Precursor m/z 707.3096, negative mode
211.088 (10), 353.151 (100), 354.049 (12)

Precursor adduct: [2M-H]-
Mass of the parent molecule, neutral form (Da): 354.1580
What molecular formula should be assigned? C20H22N2O4
Calculated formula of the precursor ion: C40H43N4O8-
Compound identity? 4-{[(2-cyclopropylquinolin-4-yl)formamido]methyl}oxane-4-carboxylic acid
Structure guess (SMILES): O=C(NCC1(C(=O)O)CCOCC1)c1cc(C2CC2)nc2ccccc12
Instrument: Bruker timsTOF Pro 2
CE: stepped 20/40/60 eV
Collision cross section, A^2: 258.6
